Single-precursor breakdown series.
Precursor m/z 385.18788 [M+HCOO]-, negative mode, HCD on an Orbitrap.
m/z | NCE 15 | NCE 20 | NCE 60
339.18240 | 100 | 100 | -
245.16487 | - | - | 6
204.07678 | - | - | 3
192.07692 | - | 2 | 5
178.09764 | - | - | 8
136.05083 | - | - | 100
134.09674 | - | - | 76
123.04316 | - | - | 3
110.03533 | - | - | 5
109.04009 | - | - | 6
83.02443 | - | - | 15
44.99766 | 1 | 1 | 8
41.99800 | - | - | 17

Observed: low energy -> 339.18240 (C19H23N4O2-) base peak; high energy -> 136.05083 (C6H6N3O-) base peak.
- Exercise: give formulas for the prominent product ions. 339.18240 C19H23N4O2-, 136.05083 C6H6N3O-, 134.09674 C9H12N-, 41.99800 CNO-
- Based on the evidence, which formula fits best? C19H24N4O2
- 2D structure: CC(C)c1cccc(NC(=O)C2CCCN(c3cn[nH]c(=O)c3)C2)c1
- So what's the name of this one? 1-(6-OXO-1,6-DIHYDROPYRIDAZIN-4-YL)-N-[3-(PROPAN-2-YL)PHENYL]PIPERIDINE-3-CARBOXAMIDE
